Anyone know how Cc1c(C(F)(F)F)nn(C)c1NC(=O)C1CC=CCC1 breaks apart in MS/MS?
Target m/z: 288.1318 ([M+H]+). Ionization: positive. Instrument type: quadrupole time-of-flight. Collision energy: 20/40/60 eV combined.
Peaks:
low abundance, 0-5%: 77.0396 | less abundant, 5-30%: 79.0550 81.0707 [C6H9+] | abundant, 30-100%: 160.0686 [C6H8F2N3+] 180.0750 [C6H9F3N3+] 288.1327 [C13H17F3N3O+]
